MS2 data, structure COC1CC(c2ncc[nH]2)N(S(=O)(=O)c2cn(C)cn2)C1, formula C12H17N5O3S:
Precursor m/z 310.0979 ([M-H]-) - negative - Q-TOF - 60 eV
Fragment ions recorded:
77.9663 13
81.0463 93
91.0301 5
105.0467 100
145.0070 5
160.0191 4
Ion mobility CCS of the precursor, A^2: 163.4
